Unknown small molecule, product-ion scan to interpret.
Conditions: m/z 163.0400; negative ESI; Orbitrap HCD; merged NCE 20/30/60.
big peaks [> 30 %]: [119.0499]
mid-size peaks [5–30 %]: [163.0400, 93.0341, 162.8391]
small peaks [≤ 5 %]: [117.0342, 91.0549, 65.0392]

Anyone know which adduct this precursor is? [M-H]-. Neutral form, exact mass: 164.0473. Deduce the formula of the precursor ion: C9H7O3-. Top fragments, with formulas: 119.0499 C8H7O-, 117.0342 C8H5O-, 93.0341 C6H5O-. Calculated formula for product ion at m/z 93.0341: C6H5O-. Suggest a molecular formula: C9H8O3. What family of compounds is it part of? Cinnamic acids and derivatives / Hydroxycinnamic acids and derivatives. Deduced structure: O=C(O)C=Cc1ccc(O)cc1. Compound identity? p-coumaric acid.
